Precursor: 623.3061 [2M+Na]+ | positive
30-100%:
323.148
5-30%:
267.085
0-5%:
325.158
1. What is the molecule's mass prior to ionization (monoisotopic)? 300.1586
2. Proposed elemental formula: C16H20N4O2
3. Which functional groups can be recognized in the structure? ester; pyridine; pyrrolidine
4. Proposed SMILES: CC(C)(C)OC(=O)C1CCCN1c1ccc2nccnc2n1
5. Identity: tert-butyl (2S)-1-{pyrido[2,3-b]pyrazin-6-yl}pyrrolidine-2-carboxylate
6. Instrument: Bruker timsTOF Pro 2
7. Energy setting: 20 eV
8. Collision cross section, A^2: 239.2
